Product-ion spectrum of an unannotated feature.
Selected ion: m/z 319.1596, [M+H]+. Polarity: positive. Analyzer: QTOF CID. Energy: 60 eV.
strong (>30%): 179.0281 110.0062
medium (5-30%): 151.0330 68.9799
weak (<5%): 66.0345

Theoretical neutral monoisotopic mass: 318.1514. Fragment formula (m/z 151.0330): C7H7N2S+. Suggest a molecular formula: C16H22N4OS. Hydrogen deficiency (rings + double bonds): 8. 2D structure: Cc1nn(C)c2sc(C(=O)N3CCN(CC4CC4)CC3)cc12. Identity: 1-(cyclopropylmethyl)-4-{1,3-dimethyl-1H-thieno[2,3-c]pyrazole-5-carbonyl}piperazine.
